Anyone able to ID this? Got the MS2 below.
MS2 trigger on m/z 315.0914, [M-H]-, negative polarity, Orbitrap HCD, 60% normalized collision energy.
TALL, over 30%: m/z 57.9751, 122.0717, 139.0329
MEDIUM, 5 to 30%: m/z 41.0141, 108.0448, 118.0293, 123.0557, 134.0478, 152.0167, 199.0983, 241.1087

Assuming [M-H]-, what neutral mass results? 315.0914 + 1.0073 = 316.0987 Da.
Candidate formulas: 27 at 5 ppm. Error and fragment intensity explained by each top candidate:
C10H17ClN8S +0.4 ppm, 77%
C10H16F4N4OS +1.8 ppm, 92%
C15H16N4O2S -2.3 ppm, 100%
C7H18ClFN8OS -3.2 ppm, 85%
Note: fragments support C15H16N4O2S best. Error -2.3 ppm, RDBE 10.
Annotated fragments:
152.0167 C7H6NOS-, loss of C8H9N3O
139.0329 C6H7N2S-, loss of C9H8N2O2
134.0478 C7H6N2O-, loss of C8H9N2OS
123.0557 C6H7N2O-, loss of C9H8N2OS
118.0293 C7H4NO-, loss of C8H11N3OS
108.0448 C6H6NO-, loss of C9H9N3OS
57.9751 CNS-, loss of C14H15N3O2
Likely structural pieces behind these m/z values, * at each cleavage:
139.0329 *Sc1nc(C)cc(C)n1
134.0478 *Nc1oc(C)c(C)c1C#N
118.0293 *c1oc(C)c(C)c1C#N
108.0448 *Nc1oc(C)c(C)c1*
Pretty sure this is Cc1cc(C)nc(SCC(=O)Nc2oc(C)c(C)c2C#N)n1 - formula checks out as C15H16N4O2S.
